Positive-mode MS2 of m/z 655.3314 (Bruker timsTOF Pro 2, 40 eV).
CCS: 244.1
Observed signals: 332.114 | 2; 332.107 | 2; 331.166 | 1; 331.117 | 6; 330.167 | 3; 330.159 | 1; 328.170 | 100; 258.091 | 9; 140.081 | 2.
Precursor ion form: [2M+H]+
Formula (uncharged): C15H25N3O3S
Which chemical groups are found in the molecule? amide; sulfone; pyrazole
Proposed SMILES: CCC(CC)N(C)C(=O)c1cnn(C2CCS(=O)(=O)C2)c1C
